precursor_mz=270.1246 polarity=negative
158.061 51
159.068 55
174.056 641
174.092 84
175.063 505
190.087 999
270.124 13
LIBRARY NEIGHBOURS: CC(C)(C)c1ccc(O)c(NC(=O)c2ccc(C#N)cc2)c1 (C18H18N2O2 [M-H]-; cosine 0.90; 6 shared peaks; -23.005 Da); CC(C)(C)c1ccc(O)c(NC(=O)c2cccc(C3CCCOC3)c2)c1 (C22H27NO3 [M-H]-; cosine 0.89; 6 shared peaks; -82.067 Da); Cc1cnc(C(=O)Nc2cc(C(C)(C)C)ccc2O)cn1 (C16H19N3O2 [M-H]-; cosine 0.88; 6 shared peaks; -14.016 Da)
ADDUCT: [M-H]-
FORMULA: C15H17N3O2
FRAGMENTS: 190.087 C11H12NO2-; 175.063 C10H9NO2-; 174.092 C11H12NO-; 174.056 C10H8NO2-; 159.068 C10H9NO-; 158.061 C10H8NO-
SMILES: CC(C)(C)c1ccc(O)c(NC(=O)c2cnccn2)c1
NAME: N-(5-tert-butyl-2-hydroxyphenyl)pyrazine-2-carboxamide
INSTRUMENT: Bruker timsTOF Pro 2
COLLISION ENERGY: 40 eV
CCS: 170.0
